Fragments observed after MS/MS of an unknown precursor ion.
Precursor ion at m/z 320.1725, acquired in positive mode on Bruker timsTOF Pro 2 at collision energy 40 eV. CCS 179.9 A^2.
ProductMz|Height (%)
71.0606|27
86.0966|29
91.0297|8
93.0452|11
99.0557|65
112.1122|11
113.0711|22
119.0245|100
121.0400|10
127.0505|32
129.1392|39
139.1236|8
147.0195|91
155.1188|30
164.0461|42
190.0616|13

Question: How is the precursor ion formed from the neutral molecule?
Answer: [M+H]+
Question: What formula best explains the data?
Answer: C15H21N5O3
Question: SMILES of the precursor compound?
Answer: CC(C)CC1C(=O)NCCN1C(=O)Nc1cccc(C(N)=O)n1
